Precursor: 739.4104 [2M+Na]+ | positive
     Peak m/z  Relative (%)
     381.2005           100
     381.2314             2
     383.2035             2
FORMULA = C18H26N6O2
INSTRUMENT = Bruker timsTOF Pro 2
COLLISION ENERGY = 20/40/60 eV combined
CCS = 283.3
